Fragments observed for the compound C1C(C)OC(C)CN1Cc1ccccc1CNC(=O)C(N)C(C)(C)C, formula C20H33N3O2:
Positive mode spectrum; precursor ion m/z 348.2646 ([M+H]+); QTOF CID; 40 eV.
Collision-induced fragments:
# abundant [above 30% of base peak]
86.097 [C5H12N+]	120.081 [C8H10N+]	188.144 [C13H18N+]	218.155 [C14H20NO+]
# less abundant [5-30%]
105.070 [C8H9+]	118.066 [C8H8N+]	205.171 [C13H21N2+]	348.267 [C20H34N3O2+]
# low abundance [below 5%]
91.055 [C7H7+]	93.070 [C7H9+]	233.166 [C14H21N2O+]	235.181 [C14H23N2O+]
